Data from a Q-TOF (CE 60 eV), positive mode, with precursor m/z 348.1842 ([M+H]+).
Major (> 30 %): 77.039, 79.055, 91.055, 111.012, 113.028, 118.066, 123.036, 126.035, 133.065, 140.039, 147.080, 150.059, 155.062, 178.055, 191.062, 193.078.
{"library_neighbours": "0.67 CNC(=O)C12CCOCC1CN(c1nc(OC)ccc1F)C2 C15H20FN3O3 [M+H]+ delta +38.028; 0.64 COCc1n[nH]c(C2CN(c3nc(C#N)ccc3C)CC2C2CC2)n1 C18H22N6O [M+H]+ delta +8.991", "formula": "C17H22FN5O2", "groups": "methoxy, pyridine, pyrrolidine, aryl fluoride", "smiles": "COCc1n[nH]c(C2CN(c3nc(OC)ccc3F)CC2C2CC2)n1"}
